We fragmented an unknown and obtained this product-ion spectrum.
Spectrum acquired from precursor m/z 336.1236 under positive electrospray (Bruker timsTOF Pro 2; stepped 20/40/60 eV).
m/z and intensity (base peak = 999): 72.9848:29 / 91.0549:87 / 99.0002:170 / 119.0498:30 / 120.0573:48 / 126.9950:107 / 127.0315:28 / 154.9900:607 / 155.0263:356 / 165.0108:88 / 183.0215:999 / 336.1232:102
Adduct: [M+H]+. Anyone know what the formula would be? C15H18ClN5O2. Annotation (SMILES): CCOc1cc(Cl)ccc1C(=O)N1CCCC(c2nn[nH]n2)C1. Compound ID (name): 1-(4-chloro-2-ethoxybenzoyl)-3-(2H-1,2,3,4-tetrazol-5-yl)piperidine.
